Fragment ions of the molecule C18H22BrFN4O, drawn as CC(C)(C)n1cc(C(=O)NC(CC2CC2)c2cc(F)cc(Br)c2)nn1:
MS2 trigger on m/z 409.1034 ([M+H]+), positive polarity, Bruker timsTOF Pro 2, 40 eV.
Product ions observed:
s over 30% | 113.047 [C3H5N4O+] 135.048 147.061 161.077 [C11H10F+] 162.085 [C11H11F+] 186.956 [C7H5BrF+] 201.967 [C7H6BrFN+] 213.967 [C8H6BrFN+] 240.978 241.963 [C9H6BrFNO+]
m 5 to 30% | 68.014 85.041 96.020 [C3H2N3O+] 146.053 162.060 189.046 190.054 239.946 [C9H4BrFNO+] 268.973 296.979 [C10H7BrFN4O+]
